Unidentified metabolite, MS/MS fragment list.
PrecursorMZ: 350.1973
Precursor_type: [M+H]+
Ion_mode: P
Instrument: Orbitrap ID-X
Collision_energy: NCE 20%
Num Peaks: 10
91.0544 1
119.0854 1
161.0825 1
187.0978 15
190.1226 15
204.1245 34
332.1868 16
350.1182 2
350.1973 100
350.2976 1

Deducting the [M+H]+ adduct from the precursor gives 350.1973 - 1.0073 = 349.1900 Da.
The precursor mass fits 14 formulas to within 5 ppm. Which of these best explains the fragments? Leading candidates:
C20H23N5O -0.7 ppm, 100%
C19H27NO5 +3.2 ppm, 40%
C17H24FN5O2 -4.0 ppm, 100%
Result: C20H23N5O (-0.7 ppm, RDBE 12). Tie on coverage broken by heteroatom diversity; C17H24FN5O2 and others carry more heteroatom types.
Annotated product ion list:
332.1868 C20H22N5+, loss of water (H2O)
204.1245 C10H14N5+, loss of C10H10O
190.1226 C12H16NO+, loss of C8H8N4
187.0978 C10H11N4+, loss of C10H13NO
Fragments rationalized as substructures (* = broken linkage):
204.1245 *NCCNc1ccc(-n2cccc2)nn1
190.1226 *CCNC(=O)C(CC)c1ccccc1
187.0978 *CCNc1ccc(-n2cccc2)nn1
Candidate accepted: CCC(C(=O)NCCNc1ccc(-n2cccc2)nn1)c1ccccc1, C20H23N5O.
